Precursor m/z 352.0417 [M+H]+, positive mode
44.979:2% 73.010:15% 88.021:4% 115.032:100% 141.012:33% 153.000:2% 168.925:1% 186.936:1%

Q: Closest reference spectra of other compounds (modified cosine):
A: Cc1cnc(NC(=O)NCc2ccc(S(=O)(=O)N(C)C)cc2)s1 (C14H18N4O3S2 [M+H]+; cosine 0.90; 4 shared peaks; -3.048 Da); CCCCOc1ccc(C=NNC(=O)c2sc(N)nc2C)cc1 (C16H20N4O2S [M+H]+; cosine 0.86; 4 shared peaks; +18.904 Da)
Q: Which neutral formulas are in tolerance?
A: C14H13N3O4S2 (-0.9 ppm), C17H9F4NOS (+0.9 ppm), C14H8ClF2N5O2 (+2.7 ppm); 57 CHNOPSFCl formulas within 5 ppm
Q: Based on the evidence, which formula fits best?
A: C14H13N3O4S2
Q: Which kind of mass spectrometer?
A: Orbitrap ID-X
Q: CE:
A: 60% (normalized)
